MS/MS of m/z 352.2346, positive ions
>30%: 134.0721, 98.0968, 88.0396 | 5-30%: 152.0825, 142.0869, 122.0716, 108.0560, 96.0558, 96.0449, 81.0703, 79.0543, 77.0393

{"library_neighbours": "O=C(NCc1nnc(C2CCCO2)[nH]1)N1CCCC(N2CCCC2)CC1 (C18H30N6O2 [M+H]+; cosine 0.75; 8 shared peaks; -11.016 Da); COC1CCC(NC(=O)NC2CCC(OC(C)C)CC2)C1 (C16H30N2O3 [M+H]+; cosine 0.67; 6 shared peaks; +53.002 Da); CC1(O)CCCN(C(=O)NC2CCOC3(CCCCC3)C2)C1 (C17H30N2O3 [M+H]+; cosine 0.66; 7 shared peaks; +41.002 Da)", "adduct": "[M+H]+", "formula": "C17H29N5O3", "smiles": "CCCOC1CCCN(C(=O)NCc2nnc(C3CCCO3)[nH]2)CC1", "instrument": "Bruker timsTOF Pro 2", "collision_energy": "60 eV", "ccs": "185.9"}
